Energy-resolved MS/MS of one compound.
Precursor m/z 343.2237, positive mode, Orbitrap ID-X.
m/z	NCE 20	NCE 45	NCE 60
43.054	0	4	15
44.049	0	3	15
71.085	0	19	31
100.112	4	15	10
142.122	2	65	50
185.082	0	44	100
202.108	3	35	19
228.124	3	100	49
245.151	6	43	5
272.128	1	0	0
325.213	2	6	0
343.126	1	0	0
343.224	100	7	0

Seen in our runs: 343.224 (C18H27N6O+) tops the low-energy scan, 185.082 (C10H9N4+) tops the high-energy scan.
ADDUCT: [M+H]+
FORMULA: C18H26N6O
SMILES: CCC(CC)C(=O)NCCNc1ccc(Nc2cccc(C)n2)nn1
